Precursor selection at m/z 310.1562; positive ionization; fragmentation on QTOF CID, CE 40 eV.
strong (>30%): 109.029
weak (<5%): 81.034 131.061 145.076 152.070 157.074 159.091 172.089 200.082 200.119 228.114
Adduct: [M+H]+
Neutral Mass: 309.1477
Fragments: 200.082 C11H10N3O+; 145.076 C9H9N2+; 109.029 C6H5O2+
Formula: C18H19N3O2
Groups: amide, aniline nitrogen, nitrile, benzene ring, furan
Smiles: Cc1ccoc1C(=O)N1CCCN(c2ccccc2C#N)CC1
Name: 2-[4-(3-methylfuran-2-carbonyl)-1,4-diazepan-1-yl]benzonitrile
